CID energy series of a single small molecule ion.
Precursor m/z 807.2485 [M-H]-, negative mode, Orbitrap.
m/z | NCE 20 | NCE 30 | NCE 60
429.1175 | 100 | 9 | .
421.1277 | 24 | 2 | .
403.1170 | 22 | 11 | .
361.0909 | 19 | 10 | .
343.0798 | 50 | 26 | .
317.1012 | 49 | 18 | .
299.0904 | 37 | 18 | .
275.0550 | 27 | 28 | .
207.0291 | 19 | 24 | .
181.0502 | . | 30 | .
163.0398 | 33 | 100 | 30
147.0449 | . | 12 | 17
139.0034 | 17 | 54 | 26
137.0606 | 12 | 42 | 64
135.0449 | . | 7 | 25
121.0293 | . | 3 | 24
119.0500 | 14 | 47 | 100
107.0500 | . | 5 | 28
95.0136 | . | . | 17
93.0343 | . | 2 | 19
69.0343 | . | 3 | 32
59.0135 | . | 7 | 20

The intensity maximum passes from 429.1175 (C22H21O9-) at low energy to 119.0500 (C8H7O-) at high energy.
formula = C41H44O17
class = Terpene glycosides
smiles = O=C(C=Cc1ccccc1)OCC=C1C(OC2OC(CO)C(O)C(O)C2O)OC=C(C(=O)OCCc2ccc(O)c(O)c2)C1CC(=O)OCCc1ccc(O)c(O)c1
